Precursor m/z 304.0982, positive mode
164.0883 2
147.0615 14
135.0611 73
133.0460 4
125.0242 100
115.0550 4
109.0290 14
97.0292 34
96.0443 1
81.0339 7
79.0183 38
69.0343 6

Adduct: [M+H]+
Neutral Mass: 303.0907
Candidate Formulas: C16H14FNO4 (+0.8 ppm), C10H15FN5O3P (+4.2 ppm), C11H14F5NO3 (+5.1 ppm); 52 CHNOPSFCl formulas within 10 ppm
Formula: C16H14FNO4
Rdbe: 10
Smiles: O=C(O)c1ccc(CNC(=O)C2CCc3cc(F)ccc32)o1
Instrument: Bruker timsTOF Pro 2
Collision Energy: 40 eV
Ccs: 168.3
